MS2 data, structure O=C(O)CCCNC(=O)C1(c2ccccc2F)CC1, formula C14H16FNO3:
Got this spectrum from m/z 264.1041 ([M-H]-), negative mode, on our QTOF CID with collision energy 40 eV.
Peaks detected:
# Strong
158.0615
# Medium
130.0669	116.0511	115.0557
# Weak
157.0535	95.0309
CCS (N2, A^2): 162.3
